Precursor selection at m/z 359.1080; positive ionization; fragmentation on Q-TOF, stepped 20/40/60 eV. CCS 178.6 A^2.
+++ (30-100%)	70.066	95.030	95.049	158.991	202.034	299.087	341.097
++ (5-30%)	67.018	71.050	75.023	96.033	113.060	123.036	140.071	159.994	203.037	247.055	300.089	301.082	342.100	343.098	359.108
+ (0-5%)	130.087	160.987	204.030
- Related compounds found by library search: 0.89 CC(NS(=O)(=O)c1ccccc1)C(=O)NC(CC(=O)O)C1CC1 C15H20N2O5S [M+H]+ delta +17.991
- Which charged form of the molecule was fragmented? [M+H]+
- Molecular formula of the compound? C15H19FN2O5S
- Formula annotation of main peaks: 341.097 C15H18FN2O4S+, 299.087 C13H16FN2O3S+, 202.034 C8H9FNO2S+, 158.991 C6H4FO2S+, 95.030 C6H4F+
- Best-matching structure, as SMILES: CC(NS(=O)(=O)c1ccc(F)cc1)C(=O)NC1(CC(=O)O)CCC1
